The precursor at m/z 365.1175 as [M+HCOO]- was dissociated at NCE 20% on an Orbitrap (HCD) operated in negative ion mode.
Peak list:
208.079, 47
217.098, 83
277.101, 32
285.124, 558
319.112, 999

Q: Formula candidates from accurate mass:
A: C16H20N2O3S (-0.5 ppm), C24H16O (-2.6 ppm), C10H23Cl2FN4O2 (+3.4 ppm), C11H23F3N2OS2 (-3.4 ppm); 31 CHNOPSFCl formulas within 5 ppm
Q: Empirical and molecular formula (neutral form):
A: C16H20N2O3S
Q: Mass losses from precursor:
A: CH2O2 (formic acid from the adduct) to 319.112
Q: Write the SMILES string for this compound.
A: Cc1cc(C)c(NC(=O)CN2C(=O)CSC(C)C2=O)c(C)c1
